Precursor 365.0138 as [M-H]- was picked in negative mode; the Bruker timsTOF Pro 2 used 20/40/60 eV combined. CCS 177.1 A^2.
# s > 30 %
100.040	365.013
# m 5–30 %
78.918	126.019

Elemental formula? C15H15BrN2O4. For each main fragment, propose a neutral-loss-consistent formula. 126.019 C5H4NO3-, 100.040 C4H6NO2-, 78.918 Br-. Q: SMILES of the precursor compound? O=C(NC1(C(=O)O)CC1)C1CCN(c2ccccc2Br)C1=O. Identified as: 1-[1-(2-bromophenyl)-2-oxopyrrolidine-3-amido]cyclopropane-1-carboxylic acid.
